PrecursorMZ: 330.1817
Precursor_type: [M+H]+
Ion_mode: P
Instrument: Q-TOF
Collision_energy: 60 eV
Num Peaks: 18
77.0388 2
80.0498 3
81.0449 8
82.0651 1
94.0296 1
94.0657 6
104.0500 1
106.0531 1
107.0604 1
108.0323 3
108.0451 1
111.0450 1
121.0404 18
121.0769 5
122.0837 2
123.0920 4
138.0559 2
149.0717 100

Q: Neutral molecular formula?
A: C18H23N3O3
Q: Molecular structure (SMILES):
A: c1(NC(=O)c2cnn3c2CCCC3)ccc(OC)c(OC(C)C)c1
